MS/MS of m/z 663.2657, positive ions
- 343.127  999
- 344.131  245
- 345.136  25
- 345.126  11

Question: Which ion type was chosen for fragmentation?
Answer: [2M+Na]+
Question: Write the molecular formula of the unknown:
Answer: C16H20N2O5
Question: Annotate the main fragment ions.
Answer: 343.127 C16H20N2NaO5+
Question: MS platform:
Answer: Bruker timsTOF Pro 2
Question: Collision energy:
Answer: 40 eV
Question: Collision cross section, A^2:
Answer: 237.9
